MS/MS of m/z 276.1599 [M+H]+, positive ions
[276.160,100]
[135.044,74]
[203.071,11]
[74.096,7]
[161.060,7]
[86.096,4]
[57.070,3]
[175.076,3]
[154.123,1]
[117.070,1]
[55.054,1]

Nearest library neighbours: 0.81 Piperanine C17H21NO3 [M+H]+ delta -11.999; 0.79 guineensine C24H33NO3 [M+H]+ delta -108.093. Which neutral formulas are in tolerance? C9H21N7OS (-0.7 ppm), C16H21NO3 (+1.7 ppm), C13H22FNO4 (-2.4 ppm), C14H23F2NS (+2.5 ppm), C11H22ClN5O (+4.9 ppm). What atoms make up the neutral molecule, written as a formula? C16H21NO3. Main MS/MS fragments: 203.071 C12H11O3+; 161.060 C10H9O2+; 135.044 C8H7O2+; 86.096 C5H12N+; 74.096 C4H12N+. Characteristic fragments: 135.044 = methylenedioxybenzyl or methoxybenzoyl; 57.070 = butyl cation. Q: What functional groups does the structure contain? amide, benzene ring. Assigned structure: CC(C)CNC(=O)C=CCCc1ccc2c(c1)OCO2. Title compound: 4,5-Dihydropiperlonguminine. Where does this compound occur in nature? Piper tuberculatum, Piper swartzianum and 5 more. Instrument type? Orbitrap ID-X. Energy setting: 20% (normalized).
